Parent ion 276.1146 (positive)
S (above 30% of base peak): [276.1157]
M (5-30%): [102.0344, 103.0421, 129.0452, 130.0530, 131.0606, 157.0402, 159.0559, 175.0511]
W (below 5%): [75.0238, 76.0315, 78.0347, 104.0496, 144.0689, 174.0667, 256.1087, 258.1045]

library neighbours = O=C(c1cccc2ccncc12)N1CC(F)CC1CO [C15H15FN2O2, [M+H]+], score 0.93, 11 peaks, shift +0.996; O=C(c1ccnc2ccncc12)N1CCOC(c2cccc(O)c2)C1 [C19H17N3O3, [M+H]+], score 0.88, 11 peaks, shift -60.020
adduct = [M+H]+
candidate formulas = C14H14FN3O2 (+1.2 ppm), C11H15F2N3O3 (-3.0 ppm), C6H19ClFN7S (-8.0 ppm), C7H19F2N5S2 (+8.5 ppm), C10H20ClF2NO3 (-9.6 ppm); 24 CHNOPSFCl formulas within 10 ppm
formula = C14H14FN3O2
precursor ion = C14H15FN3O2+
fragments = 131.0606 C8H7N2+; 130.0530 C8H6N2+; 129.0452 C8H5N2+
smiles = C1(CO)CC(F)CN1C(=O)c1ccnc2ccncc12
instrument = Bruker timsTOF Pro 2
collision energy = stepped 20/40/60 eV
ccs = 159.9
